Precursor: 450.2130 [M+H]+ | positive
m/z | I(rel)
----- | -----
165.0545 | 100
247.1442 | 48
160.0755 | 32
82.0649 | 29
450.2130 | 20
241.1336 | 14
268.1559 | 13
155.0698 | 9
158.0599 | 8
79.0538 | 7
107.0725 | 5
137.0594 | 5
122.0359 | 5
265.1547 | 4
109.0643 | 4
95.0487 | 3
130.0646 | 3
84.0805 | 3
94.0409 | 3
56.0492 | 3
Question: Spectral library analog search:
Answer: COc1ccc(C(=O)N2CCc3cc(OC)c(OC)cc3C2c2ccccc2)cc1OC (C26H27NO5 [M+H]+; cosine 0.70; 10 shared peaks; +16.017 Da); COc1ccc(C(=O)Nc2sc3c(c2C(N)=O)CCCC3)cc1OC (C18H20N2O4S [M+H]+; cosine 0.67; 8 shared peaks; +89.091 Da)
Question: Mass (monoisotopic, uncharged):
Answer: 449.2063
Question: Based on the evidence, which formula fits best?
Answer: C24H27N5O4
Question: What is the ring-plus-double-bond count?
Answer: 14
Question: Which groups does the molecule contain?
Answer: amide; methoxy; benzene ring; piperidine
Question: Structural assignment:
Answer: COc1ccc(C(=O)NC2CCN(C(=O)c3cn(-c4ccccc4C)nn3)CC2)cc1OC
Question: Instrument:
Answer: Orbitrap ID-X
Question: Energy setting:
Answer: NCE 15/20/60 merged
